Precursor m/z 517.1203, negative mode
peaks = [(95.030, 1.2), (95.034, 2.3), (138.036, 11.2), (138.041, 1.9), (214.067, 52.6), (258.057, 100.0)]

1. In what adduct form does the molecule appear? [2M-H]-
2. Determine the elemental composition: C14H10FNO3
3. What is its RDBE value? 10
4. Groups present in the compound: carboxylic acid, amide, benzene ring, aryl fluoride
5. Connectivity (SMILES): O=C(O)c1cccc(NC(=O)c2ccc(F)cc2)c1
6. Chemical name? 3-(4-fluorobenzamido)benzoic acid
7. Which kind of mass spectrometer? Bruker timsTOF Pro 2
8. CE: stepped 20/40/60 eV
9. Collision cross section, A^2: 223.3
